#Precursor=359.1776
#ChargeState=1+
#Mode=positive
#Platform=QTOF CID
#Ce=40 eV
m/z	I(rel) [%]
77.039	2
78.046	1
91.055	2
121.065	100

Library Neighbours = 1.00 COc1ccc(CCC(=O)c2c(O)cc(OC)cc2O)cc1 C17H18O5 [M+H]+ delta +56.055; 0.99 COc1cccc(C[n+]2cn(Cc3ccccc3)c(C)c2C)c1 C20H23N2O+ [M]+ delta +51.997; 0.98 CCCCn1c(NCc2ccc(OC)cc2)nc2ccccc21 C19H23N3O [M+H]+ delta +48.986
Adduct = [M+H]+
Formula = C20H23FN2O3
Fragments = 121.065 C8H9O+
Diagnostic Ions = 121.065 = methoxybenzyl; 91.055 = benzyl/tropylium
Smiles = c1c(OC)ccc(C(=O)N2CCN(Cc3ccc(OC)cc3)CC2)c1F
Name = 1-(2-fluoro-4-methoxybenzoyl)-4-[(4-methoxyphenyl)methyl]piperazine
